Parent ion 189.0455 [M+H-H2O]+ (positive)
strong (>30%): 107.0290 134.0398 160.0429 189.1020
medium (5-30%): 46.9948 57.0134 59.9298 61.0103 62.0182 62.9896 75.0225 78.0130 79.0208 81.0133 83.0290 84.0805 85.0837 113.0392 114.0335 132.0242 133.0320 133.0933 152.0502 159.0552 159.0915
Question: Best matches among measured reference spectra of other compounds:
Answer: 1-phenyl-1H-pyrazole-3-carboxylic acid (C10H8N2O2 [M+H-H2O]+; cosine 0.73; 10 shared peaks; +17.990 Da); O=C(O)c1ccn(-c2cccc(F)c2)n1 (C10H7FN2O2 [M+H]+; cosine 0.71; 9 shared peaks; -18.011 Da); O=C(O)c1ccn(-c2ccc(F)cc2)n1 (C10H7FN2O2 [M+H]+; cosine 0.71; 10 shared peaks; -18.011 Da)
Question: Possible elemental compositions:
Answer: C10H7FN2O2 (-1.8 ppm), C5H8ClFN6 (+2.4 ppm), C11H11O2P (-4.3 ppm); 5 CHNOPSFCl formulas within 5 ppm
Question: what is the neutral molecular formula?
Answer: C10H7FN2O2
Question: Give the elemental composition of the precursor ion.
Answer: C10H6FN2O+
Question: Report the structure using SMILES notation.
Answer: O=C(O)c1ccn(-c2ccccc2F)n1
Question: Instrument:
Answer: Orbitrap ID-X, MSn scans merged into one pseudo-MS2
Question: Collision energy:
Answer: merged NCE 20/40/45/60
